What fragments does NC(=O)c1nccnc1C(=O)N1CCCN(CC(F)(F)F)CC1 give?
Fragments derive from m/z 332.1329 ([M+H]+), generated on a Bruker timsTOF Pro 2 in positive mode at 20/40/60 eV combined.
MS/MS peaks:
over 30%:
315.108
5 to 30%:
332.134 / 271.118 / 180.088 / 176.046 / 162.031 / 132.057 / 79.030
up to 5%:
190.062 / 160.088 / 146.072 / 106.042
